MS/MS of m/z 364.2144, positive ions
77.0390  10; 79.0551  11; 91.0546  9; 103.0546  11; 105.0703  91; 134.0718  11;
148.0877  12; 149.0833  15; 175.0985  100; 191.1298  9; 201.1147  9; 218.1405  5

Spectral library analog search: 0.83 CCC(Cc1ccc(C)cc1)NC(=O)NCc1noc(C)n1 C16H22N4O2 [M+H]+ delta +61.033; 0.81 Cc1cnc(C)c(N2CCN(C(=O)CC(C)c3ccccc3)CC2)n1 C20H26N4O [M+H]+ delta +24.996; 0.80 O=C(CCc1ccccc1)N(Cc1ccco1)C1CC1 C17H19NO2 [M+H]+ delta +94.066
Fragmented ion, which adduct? [M+H]+
Which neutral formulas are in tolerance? C18H26FN5O2 (+0.2 ppm), C17H33NO5S (-2.3 ppm), C13H27ClFN9 (+2.5 ppm), C21H25N5O (+3.3 ppm); 30 CHNOPSFCl formulas within 10 ppm
Composition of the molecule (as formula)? C21H25N5O
What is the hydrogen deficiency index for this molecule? 12
Report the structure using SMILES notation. N1(c2nnc(C)c(C)c2C#N)CCN(C(=O)CC(C)c2ccccc2)CC1
Instrument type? Bruker timsTOF Pro 2
Energy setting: 60 eV
Collision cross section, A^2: 181.9
